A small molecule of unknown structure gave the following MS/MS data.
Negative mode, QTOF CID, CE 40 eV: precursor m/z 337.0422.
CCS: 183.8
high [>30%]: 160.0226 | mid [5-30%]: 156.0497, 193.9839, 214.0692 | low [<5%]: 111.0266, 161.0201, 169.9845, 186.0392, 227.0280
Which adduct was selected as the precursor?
[M-H]-
Best-fit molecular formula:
C15H15ClN2O3S
Any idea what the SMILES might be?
CCC(C)(NC(=O)c1csc(-c2ccccc2Cl)n1)C(=O)O
So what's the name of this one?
2-{[2-(2-chlorophenyl)-1,3-thiazol-4-yl]formamido}-2-methylbutanoic acid
